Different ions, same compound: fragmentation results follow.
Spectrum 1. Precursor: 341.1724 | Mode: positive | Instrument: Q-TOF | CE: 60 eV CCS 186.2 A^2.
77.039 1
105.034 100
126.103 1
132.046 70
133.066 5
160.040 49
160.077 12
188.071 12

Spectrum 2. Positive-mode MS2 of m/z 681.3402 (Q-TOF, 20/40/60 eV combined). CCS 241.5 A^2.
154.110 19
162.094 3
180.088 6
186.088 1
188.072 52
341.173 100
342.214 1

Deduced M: 340.1651 from 341.1724 as [M+H]+, 340.1665 from 681.3402 as [2M+H]+.
Give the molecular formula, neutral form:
C17H20N6O2
Write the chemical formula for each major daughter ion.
from the [2M+H]+ precursor, 341.173 C17H21N6O2+; 188.072 C11H10NO2+; 180.088 C7H10N5O+; 154.110 C6H12N5+
Structure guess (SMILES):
CCOc1ccc2cc(C(=O)N3CCCC(c4nnn[nH]4)C3)[nH]c2c1
